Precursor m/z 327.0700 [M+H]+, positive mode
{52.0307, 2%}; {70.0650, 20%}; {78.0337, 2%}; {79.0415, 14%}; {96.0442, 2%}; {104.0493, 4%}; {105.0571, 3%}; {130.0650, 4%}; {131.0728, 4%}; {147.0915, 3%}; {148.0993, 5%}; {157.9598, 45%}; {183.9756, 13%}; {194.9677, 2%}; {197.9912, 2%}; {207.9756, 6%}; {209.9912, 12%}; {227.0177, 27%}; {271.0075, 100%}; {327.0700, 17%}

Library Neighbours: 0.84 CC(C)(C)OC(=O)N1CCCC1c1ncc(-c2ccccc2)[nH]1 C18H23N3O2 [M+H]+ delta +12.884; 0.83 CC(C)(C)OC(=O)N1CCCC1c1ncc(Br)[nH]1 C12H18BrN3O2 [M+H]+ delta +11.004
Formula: C14H19BrN2O2
Diagnostic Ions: 70.0650 = pyrrolinium (proline/pyrrolidine immonium)
Rdbe: 6
Smiles: CC(C)(C)OC(=O)N1CCCC1c1cncc(Br)c1
Instrument: Orbitrap ID-X, MSn scans merged into one pseudo-MS2
Collision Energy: merged NCE 20/30/40/60
